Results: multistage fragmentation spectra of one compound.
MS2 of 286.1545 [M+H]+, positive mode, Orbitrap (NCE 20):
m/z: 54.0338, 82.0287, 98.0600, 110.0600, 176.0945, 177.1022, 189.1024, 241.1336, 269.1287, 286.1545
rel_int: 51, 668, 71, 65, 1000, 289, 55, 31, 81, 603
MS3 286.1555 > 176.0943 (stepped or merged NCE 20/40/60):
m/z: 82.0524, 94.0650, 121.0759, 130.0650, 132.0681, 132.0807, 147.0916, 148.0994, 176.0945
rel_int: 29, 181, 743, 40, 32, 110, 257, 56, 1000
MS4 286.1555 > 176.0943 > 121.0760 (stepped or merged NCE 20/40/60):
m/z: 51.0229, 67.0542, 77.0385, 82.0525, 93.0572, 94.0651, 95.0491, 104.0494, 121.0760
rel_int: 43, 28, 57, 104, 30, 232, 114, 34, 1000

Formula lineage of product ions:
C16H20N3O2+ -(C6H8NO)-> C10H12N2O+ -(C3H3O)-> C7H9N2+
{"formula": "C16H19N3O2", "smiles": "CCc1nocc1CNc1ccc2c(c1)CCCC(=O)N2"}
